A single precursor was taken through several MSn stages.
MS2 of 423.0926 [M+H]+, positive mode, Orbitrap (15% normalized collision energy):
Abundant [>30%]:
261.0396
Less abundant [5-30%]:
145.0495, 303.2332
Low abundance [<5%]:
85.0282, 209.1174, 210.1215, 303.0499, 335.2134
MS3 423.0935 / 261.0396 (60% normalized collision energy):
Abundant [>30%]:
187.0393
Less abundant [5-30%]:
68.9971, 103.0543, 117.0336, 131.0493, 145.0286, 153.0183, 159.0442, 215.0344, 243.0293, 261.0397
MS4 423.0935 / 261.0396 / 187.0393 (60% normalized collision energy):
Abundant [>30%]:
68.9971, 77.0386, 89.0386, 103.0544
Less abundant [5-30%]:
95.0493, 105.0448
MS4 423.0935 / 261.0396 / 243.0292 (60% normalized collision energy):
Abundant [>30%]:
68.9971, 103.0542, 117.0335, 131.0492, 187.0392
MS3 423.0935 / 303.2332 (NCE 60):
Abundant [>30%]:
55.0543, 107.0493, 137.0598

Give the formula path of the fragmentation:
C19H19O11+, minus C6H10O5 gives C13H9O6+, minus H2O gives C13H7O5+
1. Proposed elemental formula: C19H18O11
2. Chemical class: Benzopyrans / 1-benzopyrans
3. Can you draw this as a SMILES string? O=c1c2c(O)cc(OC3OC(CO)C(O)C(O)C3O)cc2oc2c(O)ccc(O)c12
